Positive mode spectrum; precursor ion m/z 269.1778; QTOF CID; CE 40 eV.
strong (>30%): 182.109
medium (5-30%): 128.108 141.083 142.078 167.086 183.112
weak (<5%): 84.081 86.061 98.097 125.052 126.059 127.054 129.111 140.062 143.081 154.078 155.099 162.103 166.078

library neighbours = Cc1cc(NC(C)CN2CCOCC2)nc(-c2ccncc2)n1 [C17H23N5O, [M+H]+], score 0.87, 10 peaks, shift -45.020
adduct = [M+H]+
formula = C13H21FN4O
neutral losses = C4H9NO (morpholine) to 182.109
smiles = CCc1ncnc(NC(C)CN2CCOCC2)c1F
